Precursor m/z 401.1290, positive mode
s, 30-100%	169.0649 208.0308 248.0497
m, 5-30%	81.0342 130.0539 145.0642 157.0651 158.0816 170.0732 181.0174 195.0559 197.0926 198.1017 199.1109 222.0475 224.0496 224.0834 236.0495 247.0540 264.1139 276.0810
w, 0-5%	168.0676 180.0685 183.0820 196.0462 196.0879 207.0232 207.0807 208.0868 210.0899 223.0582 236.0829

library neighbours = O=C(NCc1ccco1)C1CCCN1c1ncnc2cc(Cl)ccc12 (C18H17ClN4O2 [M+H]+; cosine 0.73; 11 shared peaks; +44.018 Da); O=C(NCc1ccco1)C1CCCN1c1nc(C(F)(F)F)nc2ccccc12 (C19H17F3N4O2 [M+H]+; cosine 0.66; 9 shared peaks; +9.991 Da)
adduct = [M+H]+
candidate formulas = C8H21Cl2F3N10O (-2.9 ppm), C19H20N4O4S (+3.0 ppm), C11H16F4N8O4 (-3.3 ppm), C16H24ClF3N2O2S (+4.5 ppm); 178 CHNOPSFCl formulas within 10 ppm
formula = C19H20N4O4S
fragments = 276.0810 C13H14N3O2S+; 247.0540 C12H11N2O2S+; 198.1017 C12H12N3+; 130.0539 C8H6N2+; 81.0342 C5H5O+
smiles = CS(=O)(=O)c1ccc2ncnc(N3CCCC3C(=O)NCc3ccco3)c2c1
instrument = Bruker timsTOF Pro 2
collision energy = 60 eV
ccs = 197.9
